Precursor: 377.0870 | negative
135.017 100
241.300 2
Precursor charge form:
[M-H]-
Neutral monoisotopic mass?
378.0940
Formulas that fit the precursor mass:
C17H13F3N4O3 (+0.8 ppm), C15H24ClN2O3PS (+2.4 ppm), C14H22N2O6S2 (+6.2 ppm), C11H18ClF3N4O5 (+6.6 ppm); 155 CHNOPSFCl formulas within 10 ppm
Based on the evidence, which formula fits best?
C17H13F3N4O3
Assigned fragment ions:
135.017 C4H2F3N2-
Structure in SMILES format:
NC(=O)c1ccc(CNC(=O)c2cccc(-n3ccc(C(F)(F)F)n3)c2)o1
MS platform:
Bruker timsTOF Pro 2
Which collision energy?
60 eV
Collision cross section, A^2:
205.8
